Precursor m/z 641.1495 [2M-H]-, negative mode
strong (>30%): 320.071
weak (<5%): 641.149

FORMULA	C14H15N3O4S
FRAGMENTS	320.071 C14H14N3O4S-
RDBE	9
INSTRUMENT	Bruker timsTOF Pro 2
COLLISION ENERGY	20 eV
CCS	225.0
